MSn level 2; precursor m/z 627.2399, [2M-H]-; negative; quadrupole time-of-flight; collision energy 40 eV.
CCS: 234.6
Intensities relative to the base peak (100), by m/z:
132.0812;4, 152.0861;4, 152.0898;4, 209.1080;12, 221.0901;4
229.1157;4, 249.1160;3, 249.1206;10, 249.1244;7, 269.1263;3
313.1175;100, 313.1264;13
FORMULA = C15H17F3N2O2
SMILES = O=C(O)c1cccnc1N1CCC(C(F)(F)F)C2(CCC2)C1
